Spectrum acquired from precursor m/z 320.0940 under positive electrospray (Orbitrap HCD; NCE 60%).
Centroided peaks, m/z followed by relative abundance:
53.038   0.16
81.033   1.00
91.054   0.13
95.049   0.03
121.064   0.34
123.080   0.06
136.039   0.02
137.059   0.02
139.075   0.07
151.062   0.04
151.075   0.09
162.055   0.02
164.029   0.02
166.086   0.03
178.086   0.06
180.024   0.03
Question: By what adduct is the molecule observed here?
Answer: [M+H]+
Question: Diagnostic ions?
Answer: 91.054 = benzyl/tropylium
Question: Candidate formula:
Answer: C16H17NO4S
Question: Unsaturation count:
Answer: 9
Question: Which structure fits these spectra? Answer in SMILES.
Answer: COc1ccc(OC)c(C2SCC(=O)N2Cc2ccco2)c1
